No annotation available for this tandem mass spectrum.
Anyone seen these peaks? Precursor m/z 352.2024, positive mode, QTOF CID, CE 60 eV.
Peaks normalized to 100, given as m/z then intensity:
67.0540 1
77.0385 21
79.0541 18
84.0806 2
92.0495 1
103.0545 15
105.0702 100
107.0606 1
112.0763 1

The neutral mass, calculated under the [M+H]+ assumption, is 352.2024 - 1.0073 = 351.1951 Da.
formula_candidates=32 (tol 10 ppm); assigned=C21H25N3O2; error=+1.3 ppm; rdbe=11
Observed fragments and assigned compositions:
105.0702 C8H9+, loss of C13H17N3O2
103.0545 C8H7+, loss of C13H19N3O2
79.0541 C6H7+, loss of C15H19N3O2
77.0385 C6H5+, loss of C15H21N3O2; phenyl
Bond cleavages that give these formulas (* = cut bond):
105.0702 *Cc1ccccc1C
103.0545 *Cc1ccccc1C
79.0541 *c1ccccc1*
77.0385 *c1ccccc1*
On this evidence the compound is N-[(2-methylphenyl)methyl]-7-oxo-N-[(pyridin-2-yl)methyl]azepane-2-carboxamide (C21H25N3O2), SMILES O=C1CCCCC(C(=O)N(Cc2ccccn2)Cc2ccccc2C)N1.
